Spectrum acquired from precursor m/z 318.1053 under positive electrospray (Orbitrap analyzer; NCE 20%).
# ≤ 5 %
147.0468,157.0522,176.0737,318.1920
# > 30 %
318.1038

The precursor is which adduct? [M+NH4]+
Neutral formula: C11H16N4O2S2
Determine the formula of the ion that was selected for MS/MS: C11H20N5O2S2+
